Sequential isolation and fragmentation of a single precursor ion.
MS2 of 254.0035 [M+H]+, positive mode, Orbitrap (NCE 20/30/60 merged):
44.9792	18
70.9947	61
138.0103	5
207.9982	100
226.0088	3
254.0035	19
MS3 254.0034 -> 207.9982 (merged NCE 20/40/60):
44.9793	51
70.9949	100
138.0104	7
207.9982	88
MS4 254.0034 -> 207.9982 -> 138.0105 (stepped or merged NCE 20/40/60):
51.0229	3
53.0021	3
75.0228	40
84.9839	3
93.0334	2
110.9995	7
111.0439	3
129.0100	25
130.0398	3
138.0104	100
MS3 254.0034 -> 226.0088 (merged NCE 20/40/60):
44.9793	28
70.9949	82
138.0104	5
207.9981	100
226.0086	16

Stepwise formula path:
C11H9ClNO2S+ -(CH2O2)-> C10H7ClNS+
C11H9ClNO2S+ -(CO)-> C10H9ClNOS+
Question: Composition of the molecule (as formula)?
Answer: C11H8ClNO2S
Question: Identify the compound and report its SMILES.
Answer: O=C(O)Cc1csc(-c2cccc(Cl)c2)n1
